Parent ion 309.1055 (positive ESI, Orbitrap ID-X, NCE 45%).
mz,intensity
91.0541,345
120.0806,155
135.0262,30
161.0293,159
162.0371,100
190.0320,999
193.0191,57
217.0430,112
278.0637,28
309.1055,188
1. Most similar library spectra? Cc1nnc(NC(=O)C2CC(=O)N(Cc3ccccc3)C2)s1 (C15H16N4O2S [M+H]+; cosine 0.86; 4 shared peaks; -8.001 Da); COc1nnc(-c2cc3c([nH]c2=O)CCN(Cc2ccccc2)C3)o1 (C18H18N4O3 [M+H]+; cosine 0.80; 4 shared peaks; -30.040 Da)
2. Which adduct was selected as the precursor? [M+H]+
3. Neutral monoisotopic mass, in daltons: 308.0983
4. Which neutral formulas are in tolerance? C18H16N2OS (-0.4 ppm), C10H18ClFN6S (-1.3 ppm), C13H19F2O4P (-2.2 ppm); 24 CHNOPSFCl formulas within 5 ppm
5. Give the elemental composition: C18H16N2OS
6. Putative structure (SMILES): CN(Cc1ccccc1)C(=O)c1ccc(-c2cccs2)nc1
7. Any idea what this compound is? N-BENZYL-N-METHYL-6-(THIOPHEN-2-YL)PYRIDINE-3-CARBOXAMIDE
